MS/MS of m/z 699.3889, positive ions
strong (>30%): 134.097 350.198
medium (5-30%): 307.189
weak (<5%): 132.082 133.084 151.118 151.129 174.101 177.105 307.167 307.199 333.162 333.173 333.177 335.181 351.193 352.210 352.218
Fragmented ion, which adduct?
[2M+H]+
Determine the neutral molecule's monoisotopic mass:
349.1903
Give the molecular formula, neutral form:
C20H23N5O
Assign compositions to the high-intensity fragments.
350.198 C20H24N5O+, 174.101 C10H12N3+, 134.097 C9H12N+
Structure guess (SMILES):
CN(C)c1cccc(CNC(=O)Nc2nn(C)cc2-c2ccccc2)c1
Which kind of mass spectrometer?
Bruker timsTOF Pro 2
Energy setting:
40 eV
CCS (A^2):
264.0
